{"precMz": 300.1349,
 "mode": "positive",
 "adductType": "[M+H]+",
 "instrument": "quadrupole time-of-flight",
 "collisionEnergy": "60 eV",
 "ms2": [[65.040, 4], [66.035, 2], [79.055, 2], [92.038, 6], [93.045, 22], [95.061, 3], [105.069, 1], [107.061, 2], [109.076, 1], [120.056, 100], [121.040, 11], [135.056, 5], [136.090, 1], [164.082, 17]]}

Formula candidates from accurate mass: C11H20F3N3OS (-1.0 ppm), C16H17N3O3 (+2.1 ppm), C11H15F2N7O (-10.0 ppm); 31 CHNOPSFCl formulas within 10 ppm. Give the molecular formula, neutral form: C16H17N3O3. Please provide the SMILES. COc1ccc2c(c1)OCCN(C(=O)c1ccc(C)nn1)C2.
